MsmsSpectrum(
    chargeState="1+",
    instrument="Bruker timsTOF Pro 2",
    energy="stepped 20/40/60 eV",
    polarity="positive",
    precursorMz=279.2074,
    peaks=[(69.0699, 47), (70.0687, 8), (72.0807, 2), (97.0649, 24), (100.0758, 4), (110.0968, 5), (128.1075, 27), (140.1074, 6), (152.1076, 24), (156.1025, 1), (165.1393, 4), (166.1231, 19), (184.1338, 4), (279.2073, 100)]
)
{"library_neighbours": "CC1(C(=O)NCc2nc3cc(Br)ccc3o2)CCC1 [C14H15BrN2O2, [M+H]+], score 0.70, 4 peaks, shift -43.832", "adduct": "[M+H-H2O]+", "candidate_formulas": "C9H28N8OS (0.0 ppm), C16H28N2O3 (+2.3 ppm), C14H30F2N2S (+3.1 ppm), C10H29N6O2P (+5.8 ppm), C11H26F2N6O (-9.9 ppm); 11 CHNOPSFCl formulas within 10 ppm", "formula": "C16H28N2O3", "smiles": "CN(CC(O)CNC(=O)C1(C)CCC1)C(=O)C1(C)CCC1"}
